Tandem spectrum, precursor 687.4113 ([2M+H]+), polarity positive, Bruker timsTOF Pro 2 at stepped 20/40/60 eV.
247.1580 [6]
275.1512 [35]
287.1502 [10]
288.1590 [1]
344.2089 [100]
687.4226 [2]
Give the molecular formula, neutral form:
C18H25N5O2
Write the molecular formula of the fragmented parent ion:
C36H51N10O4+
Number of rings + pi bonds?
9
Structure, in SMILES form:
O=C(C1CC(=O)N(C2CC2)C1)N1CCC(c2nnc3n2CCC3)CC1
